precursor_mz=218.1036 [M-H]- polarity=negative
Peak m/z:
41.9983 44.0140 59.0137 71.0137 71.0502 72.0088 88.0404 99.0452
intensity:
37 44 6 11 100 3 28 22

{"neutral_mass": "219.1107", "formula": "C9H17NO5", "class": "Organic oxygen compounds > Organooxygen compounds > Alcohols and polyols", "np_class": "Amino acids and Peptides; Small peptides", "smiles": "CC(C)(CO)C(O)C(=O)NCCC(=O)O", "name": "pantothenic acid", "reported_from": "Caenorhabditis elegans", "instrument": "Orbitrap ID-X", "collision_energy": "60% (normalized)"}
